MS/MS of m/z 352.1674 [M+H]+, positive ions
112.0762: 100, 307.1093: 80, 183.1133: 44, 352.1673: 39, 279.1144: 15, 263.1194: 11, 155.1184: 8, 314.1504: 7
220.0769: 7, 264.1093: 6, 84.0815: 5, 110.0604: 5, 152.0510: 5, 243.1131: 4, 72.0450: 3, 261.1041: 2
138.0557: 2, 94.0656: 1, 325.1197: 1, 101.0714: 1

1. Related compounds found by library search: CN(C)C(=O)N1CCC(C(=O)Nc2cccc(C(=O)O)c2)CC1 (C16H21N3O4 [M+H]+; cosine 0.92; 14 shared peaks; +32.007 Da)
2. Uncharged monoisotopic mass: 351.1594
3. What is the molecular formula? C17H22FN3O4
4. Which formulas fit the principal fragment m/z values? 307.1093 C15H16FN2O4+; 183.1133 C9H15N2O2+; 112.0762 C6H10NO+
5. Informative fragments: 84.0815 = tetrahydropyridinium (piperidine type)
6. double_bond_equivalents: 8
7. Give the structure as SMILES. Cc1cc(F)c(NC(=O)C2CCN(C(=O)N(C)C)CC2)cc1C(=O)O
8. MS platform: Bruker timsTOF Pro 2
9. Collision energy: 20 eV
10. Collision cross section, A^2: 183.7
